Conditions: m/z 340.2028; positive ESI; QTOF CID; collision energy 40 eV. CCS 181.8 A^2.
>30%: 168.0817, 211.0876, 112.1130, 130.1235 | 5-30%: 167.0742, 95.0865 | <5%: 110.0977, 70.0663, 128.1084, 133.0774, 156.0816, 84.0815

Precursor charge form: [M+H]+
Neutral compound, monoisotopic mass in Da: 339.1947
Can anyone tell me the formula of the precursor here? C20H26N3O2+
For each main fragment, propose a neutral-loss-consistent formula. 211.0876 C13H11N2O+; 168.0817 C12H10N+; 112.1130 C7H14N+
Which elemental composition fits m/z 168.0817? C12H10N+
Which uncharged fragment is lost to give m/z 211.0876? C7H15NO
Formula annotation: C20H25N3O2
Index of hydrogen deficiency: 10
Functional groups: urea; benzene ring; pyridine; morpholine
Best-matching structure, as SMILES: CC1CN(C(=O)NCc2cccc(-c3ccccn3)c2)CC(C)(C)O1
